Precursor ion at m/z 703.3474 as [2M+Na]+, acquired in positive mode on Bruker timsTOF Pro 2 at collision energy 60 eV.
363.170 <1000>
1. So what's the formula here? C20H24N2O3
2. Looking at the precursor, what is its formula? C40H48N4NaO6+
